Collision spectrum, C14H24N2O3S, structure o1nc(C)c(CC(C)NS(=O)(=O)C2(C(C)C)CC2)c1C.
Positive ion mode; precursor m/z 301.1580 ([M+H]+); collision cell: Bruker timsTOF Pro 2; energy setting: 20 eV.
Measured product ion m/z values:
LARGE (30-100%):
138.0923	301.1585
MEDIUM (5-30%):
96.0818	237.1966
Ion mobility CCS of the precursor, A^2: 165.5
